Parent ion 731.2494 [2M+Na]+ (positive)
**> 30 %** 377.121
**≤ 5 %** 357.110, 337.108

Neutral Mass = 354.1304
Formula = C16H17F3N4O2
Smiles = CC(=O)NC1CCC(C(F)(F)F)N(C(=O)c2cn3ccccc3n2)C1
Name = N-(1-{imidazo[1,2-a]pyridine-2-carbonyl}-6-(trifluoromethyl)piperidin-3-yl)acetamide
Instrument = Bruker timsTOF Pro 2
Collision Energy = 60 eV
Ccs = 254.8
